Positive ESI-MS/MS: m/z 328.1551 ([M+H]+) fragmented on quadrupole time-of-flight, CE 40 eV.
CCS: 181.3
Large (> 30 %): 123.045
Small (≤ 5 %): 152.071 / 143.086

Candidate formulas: C13H27Cl2N3O2 (-0.6 ppm), C11H23ClFN5O3 (+1.5 ppm), C19H21NO4 (+2.3 ppm), C9H22FN7O3S (-3.3 ppm), C14H27F2NOS2 (-7.3 ppm); 38 CHNOPSFCl formulas within 10 ppm. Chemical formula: C19H21NO4. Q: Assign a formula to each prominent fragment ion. 152.071 C8H10NO2+; 123.045 C7H7O2+. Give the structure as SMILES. Cc1cc(C(=O)N2CCC(C(=O)O)(c3ccccc3)CC2)oc1C.
